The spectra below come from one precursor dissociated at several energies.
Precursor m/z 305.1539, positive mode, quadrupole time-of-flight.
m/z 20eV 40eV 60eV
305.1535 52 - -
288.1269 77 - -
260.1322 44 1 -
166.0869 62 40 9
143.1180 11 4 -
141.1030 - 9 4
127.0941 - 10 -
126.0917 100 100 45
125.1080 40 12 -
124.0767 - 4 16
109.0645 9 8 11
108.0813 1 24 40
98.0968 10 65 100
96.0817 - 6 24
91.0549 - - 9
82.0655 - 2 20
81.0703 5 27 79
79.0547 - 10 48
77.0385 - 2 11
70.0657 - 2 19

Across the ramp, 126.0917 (C7H12NO+) is the base peak at the low end and 98.0968 (C6H12N+) at the high end.
Adduct: [M+H]+. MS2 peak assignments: 288.1269 C13H22NO4S+; 260.1322 C12H22NO3S+; 166.0869 C9H12NO2+; 143.1180 C7H15N2O+; 126.0917 C7H12NO+; 125.1080 C7H13N2+; 124.0767 C7H10NO+; 109.0645 C7H9O+. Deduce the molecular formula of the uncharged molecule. C13H24N2O4S. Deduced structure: C1CC(C(N)=O)CN(C(=O)CS(=O)(=O)CC(C)C)C1C.
